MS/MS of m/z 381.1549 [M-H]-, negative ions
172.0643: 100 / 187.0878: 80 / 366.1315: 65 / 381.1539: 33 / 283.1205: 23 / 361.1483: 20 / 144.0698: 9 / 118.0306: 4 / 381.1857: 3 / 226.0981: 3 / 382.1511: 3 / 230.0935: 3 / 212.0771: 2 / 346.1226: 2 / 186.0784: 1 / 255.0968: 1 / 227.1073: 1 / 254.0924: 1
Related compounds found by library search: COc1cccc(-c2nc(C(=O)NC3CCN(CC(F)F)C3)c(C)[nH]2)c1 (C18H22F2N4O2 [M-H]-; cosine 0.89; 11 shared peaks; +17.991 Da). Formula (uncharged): C18H21F3N4O2. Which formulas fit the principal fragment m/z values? 366.1315 C17H17F3N4O2-; 187.0878 C11H11N2O-; 172.0643 C10H8N2O-. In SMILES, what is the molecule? COc1cccc(-c2nc(C(=O)NC3CCN(CC(F)(F)F)C3)c(C)[nH]2)c1. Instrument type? Bruker timsTOF Pro 2. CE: 40 eV. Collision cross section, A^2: 199.8.
